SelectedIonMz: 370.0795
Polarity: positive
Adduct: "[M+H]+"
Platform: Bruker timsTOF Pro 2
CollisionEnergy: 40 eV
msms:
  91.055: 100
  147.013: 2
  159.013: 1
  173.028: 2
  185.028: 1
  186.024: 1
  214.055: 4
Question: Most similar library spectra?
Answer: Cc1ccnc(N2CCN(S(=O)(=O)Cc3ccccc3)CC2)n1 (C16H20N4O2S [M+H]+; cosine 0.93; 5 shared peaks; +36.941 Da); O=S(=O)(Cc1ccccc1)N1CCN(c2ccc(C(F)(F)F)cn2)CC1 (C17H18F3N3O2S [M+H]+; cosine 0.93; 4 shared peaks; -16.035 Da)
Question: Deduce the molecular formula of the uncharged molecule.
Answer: C16H17ClFN3O2S
Question: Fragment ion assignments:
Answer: 214.055 C9H10ClFN3+, 91.055 C7H7+
Question: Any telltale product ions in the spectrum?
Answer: 91.055 = benzyl/tropylium
Question: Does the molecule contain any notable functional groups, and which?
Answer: sulfonamide; benzene ring; pyridine; piperazine; aryl fluoride; aryl chloride
Question: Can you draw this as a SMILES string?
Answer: c1ccccc1CS(=O)(=O)N1CCN(c2ncc(Cl)cc2F)CC1
Question: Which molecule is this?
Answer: 1-(5-chloro-3-fluoropyridin-2-yl)-4-phenylmethanesulfonylpiperazine
